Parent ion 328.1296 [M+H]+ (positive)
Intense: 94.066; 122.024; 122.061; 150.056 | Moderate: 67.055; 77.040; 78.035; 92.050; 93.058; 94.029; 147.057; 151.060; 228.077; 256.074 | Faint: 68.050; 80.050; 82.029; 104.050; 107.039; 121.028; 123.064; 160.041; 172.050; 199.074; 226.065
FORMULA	C17H17N3O4
FRAGMENTS	122.061 C7H8NO+; 94.066 C6H8N+; 93.058 C6H7N+
DIAGNOSTIC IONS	77.040 = phenyl
SMILES	COc1ccc(-c2noc(-c3coc(C4CCC4)n3)n2)cc1OC
INSTRUMENT	Bruker timsTOF Pro 2
COLLISION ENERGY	60 eV
CCS	182.8
